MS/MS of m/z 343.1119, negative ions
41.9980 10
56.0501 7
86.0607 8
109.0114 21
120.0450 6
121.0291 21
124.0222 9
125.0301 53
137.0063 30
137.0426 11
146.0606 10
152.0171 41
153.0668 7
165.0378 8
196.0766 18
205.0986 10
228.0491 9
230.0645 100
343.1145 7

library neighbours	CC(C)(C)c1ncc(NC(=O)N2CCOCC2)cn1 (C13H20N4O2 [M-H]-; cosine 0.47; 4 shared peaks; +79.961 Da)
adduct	[M-H]-
candidate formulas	C16H22F2N2S2 (-0.2 ppm), C17H22ClFO4 (+0.3 ppm), C18H20N2O3S (-0.8 ppm), C14H24F3O2PS (+1.5 ppm), C10H22ClFN6O2S (-1.7 ppm); 40 CHNOPSFCl formulas within 5 ppm
formula	C18H20N2O3S
fragments	230.0645 C13H12NOS-, 152.0171 C7H6NOS-, 125.0301 C6H7NS-
smiles	Cc1sc(NC(=O)c2ccccc2)c(C(=O)N2CCOCC2)c1C
name	N-[4,5-dimethyl-3-(4-morpholinylcarbonyl)-2-thienyl]benzamide
instrument	Orbitrap ID-X
collision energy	NCE 60%
